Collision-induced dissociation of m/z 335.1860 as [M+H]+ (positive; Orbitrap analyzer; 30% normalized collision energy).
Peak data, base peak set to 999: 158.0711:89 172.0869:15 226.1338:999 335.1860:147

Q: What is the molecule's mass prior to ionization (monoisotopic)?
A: 334.1794
Q: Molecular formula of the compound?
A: C20H22N4O
Q: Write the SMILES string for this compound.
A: Cc1cccnc1OCC1CCN(c2ncnc3ccccc23)CC1
